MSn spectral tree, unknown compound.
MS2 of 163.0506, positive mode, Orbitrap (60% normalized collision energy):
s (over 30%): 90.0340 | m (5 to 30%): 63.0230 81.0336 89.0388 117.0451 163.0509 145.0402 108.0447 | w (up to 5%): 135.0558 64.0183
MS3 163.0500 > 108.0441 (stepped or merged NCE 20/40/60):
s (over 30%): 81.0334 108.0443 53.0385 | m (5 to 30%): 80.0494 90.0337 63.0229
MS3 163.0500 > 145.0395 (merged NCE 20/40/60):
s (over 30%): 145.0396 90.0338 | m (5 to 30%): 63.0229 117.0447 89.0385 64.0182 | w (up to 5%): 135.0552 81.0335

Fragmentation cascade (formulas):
C8H7N2O2+ -(C2HNO)-> C6H6NO+
C8H7N2O2+ -(H2O)-> C8H5N2O+
- Precursor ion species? [M+H]+
- Empirical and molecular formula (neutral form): C8H6N2O2
- Compound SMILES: O=C(O)c1n[nH]c2ccccc12
- Substance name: Indazole-3-carboxylic acid
